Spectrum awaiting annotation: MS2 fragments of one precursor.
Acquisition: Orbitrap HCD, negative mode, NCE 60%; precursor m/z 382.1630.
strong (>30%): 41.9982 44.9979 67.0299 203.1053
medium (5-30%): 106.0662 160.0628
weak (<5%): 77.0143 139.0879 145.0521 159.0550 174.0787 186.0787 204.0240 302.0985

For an [M+HCOO]- ion, the uncharged species has mass 382.1630 - 44.9982 = 337.1648 Da.
With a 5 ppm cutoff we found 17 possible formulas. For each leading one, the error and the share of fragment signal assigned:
C17H27N3S2 +0.5 ppm, 71%
C17H19N7O -0.9 ppm, 99%
C19H22F3NO -1.6 ppm, 76%
C12H19F4N7 +2.9 ppm, 95%
C14H20FN7O2 -4.3 ppm, 99%
Rather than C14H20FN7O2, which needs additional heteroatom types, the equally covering C17H19N7O is selected (-0.9 ppm, RDBE 12).
Assigned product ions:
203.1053 C9H11N6-, loss of C9H9NO3
186.0787 C9H8N5-, loss of C9H12N2O3
174.0787 C8H8N5-, loss of C10H12N2O3
160.0628 C7H6N5-, loss of C11H14N2O3
159.0550 C7H5N5-, loss of C11H15N2O3
106.0662 C7H8N-, loss of C11H12N6O3
67.0299 C3H3N2-, loss of C15H17N5O3
41.9982 CNO-, loss of C17H20N6O2; cyanate
Q: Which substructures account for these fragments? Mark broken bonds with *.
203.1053 *NCCNc1ccc(-n2cccn2)nn1
186.0787 *CCNc1ccc(-n2cccn2)nn1
174.0787 *CNc1ccc(-n2cccn2)nn1
160.0628 *Nc1ccc(-n2cccn2)nn1
Name: 1-(2-((6-(1H-pyrazol-1-yl)pyridazin-3-yl)amino)ethyl)-3-(p-tolyl)urea; Formula: C17H19N7O; SMILES: c1(NCCNC(=O)Nc2ccc(C)cc2)ccc(-n2cccn2)nn1
